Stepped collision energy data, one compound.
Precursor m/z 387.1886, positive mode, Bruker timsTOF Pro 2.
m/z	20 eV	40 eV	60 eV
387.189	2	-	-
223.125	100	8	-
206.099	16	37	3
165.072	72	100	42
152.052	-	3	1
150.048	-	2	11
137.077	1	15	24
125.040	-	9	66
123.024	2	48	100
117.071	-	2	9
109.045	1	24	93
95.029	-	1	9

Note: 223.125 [C12H16FN2O+] is the top peak at low CE, replaced by 123.024 [C7H4FO+] once the energy is high.
Question: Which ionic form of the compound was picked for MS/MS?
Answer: [M+H]+
Question: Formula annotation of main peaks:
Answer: 223.125 C12H16FN2O+; 165.072 C10H10FO+; 125.040 C7H6FO+; 123.024 C7H4FO+
Question: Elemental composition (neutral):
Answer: C22H24F2N2O2
Question: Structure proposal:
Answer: O=C(c1ccccc1F)N1CCC(NC2CCCOc3cc(F)ccc32)CC1
